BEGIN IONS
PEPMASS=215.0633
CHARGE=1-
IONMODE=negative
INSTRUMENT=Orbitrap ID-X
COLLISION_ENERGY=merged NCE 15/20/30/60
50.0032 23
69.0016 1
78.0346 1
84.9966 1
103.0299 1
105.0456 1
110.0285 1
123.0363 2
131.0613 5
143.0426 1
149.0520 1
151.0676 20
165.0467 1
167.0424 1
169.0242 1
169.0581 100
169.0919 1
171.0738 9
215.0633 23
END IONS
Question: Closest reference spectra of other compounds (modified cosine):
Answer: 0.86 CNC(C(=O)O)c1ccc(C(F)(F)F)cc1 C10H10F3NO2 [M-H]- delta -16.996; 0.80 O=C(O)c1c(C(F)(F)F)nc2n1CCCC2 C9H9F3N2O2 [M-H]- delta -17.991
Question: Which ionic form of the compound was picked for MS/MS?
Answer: [M-H]-
Question: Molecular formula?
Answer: C9H10F2N2O2
Question: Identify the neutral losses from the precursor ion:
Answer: CO2 (carbon dioxide) to 171.0738; CH2O2 (formic acid (or H2O + CO)) to 169.0581
Question: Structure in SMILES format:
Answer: O=C(O)c1c(C(F)F)nc2n1CCCC2
